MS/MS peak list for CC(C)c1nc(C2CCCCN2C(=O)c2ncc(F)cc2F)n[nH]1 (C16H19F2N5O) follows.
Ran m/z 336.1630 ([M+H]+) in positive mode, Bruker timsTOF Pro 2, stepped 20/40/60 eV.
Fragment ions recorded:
# over 30%
336.1649 [C16H20F2N5O+]
# 5 to 30%
114.0157 [C5H2F2N+] 142.0108 [C6H2F2NO+] 162.1034 178.1348
# up to 5%
124.0877 136.0880 150.1034 166.1349 221.1406 [C11H17N4O+] 225.0844 [C11H11F2N2O+] 267.1057
Collision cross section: 175.7
